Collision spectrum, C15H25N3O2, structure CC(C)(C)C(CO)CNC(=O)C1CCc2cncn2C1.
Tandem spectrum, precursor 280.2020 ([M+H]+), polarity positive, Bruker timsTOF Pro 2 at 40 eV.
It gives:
| Peak m/z | Intensity |
| :--- | :--- |
| 81.0458 | 9 |
| 94.0660 | 7 |
| 109.0769 | 9 |
| 121.0769 | 44 |
| 123.0920 | 7 |
| 137.0720 | 43 |
| 148.0875 | 8 |
| 149.0717 | 35 |
| 167.0823 | 9 |
| 206.1299 | 25 |
| 262.1920 | 6 |
| 280.2025 | 100 |
Ion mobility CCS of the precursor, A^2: 174.3
